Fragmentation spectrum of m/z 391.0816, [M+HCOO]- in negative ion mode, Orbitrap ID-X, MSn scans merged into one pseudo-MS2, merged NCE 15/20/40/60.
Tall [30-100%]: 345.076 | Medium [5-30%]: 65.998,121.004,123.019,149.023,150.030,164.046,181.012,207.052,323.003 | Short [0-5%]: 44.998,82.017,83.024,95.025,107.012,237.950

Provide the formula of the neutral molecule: C16H15ClN4O3
What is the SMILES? Cc1noc2ncn(CC(=O)NCCc3ccccc3Cl)c(=O)c12
Name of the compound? N-[2-(2-CHLOROPHENYL)ETHYL]-2-{3-METHYL-4-OXO-4H,5H-[1,2]OXAZOLO[5,4-D]PYRIMIDIN-5-YL}ACETAMIDE
